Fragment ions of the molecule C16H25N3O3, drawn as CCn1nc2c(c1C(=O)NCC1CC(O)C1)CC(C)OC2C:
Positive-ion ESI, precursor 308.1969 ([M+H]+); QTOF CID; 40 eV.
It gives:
- strong: 179.0823 [C9H11N2O2+], 135.0564 [C7H7N2O+]
- medium: 163.0873 [C9H11N2O+], 137.1082 [C8H13N2+], 135.0923 [C8H11N2+], 107.0602 [C6H7N2+]
- weak: 308.1971 [C16H26N3O3+], 264.1706 [C14H22N3O2+], 207.1154, 181.1344 [C10H17N2O+], 178.0970 [C9H12N3O+], 109.0772 [C6H9N2+]
